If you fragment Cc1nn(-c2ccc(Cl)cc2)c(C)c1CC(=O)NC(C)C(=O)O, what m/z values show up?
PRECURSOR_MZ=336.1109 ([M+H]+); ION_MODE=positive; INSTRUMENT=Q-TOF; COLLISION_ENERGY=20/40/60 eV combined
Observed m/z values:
ms2 = {336.111: 1000, 219.069: 868, 178.043: 163, 143.074: 122, 152.026: 65, 265.074: 58}
Collision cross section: 240.8
